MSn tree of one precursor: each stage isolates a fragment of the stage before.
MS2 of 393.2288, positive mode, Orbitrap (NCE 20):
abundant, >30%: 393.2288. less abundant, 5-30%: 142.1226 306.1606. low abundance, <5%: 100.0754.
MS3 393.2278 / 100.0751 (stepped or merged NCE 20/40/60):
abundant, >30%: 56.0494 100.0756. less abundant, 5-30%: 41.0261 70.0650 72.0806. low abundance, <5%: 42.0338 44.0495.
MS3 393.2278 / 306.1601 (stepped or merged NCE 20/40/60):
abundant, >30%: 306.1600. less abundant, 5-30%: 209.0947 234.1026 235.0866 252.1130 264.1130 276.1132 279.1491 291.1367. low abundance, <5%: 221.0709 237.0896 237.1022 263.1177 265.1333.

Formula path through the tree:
C23H29N4O2+, minus C18H19N3O gives C5H10NO+
C23H29N4O2+, minus C4H9NO gives C19H20N3O+
1. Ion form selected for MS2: [M+H]+
2. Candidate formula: C23H28N4O2
3. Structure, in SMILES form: CCC(CN1CCOCC1)Nc1nc(-c2ccc(OC)cc2)nc2ccccc12
4. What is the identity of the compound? 2-(4-METHOXYPHENYL)-N-[1-(MORPHOLIN-4-YL)BUTAN-2-YL]QUINAZOLIN-4-AMINE
